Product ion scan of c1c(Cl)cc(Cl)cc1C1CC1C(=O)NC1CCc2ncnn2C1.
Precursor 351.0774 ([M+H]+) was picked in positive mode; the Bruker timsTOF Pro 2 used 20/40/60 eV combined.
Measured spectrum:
# s over 30%
122.0717 [C6H8N3+]; 351.0779 [C16H17Cl2N4O+]
# m 5 to 30%
96.0562 [C4H6N3+]; 115.0546 [C9H7+]; 139.0985 [C6H11N4+]; 140.0824; 149.0158 [C9H6Cl+]; 150.0235 [C9H7Cl+]; 178.0185; 184.9926 [C9H7Cl2+]; 212.9878 [C10H7Cl2O+]
# w up to 5%
78.0345 [C5H4N+]; 95.0607 [C5H7N2+]; 110.0716 [C5H8N3+]; 120.0560 [C6H6N3+]; 158.9771 [C7H5Cl2+]
Collision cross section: 191.8
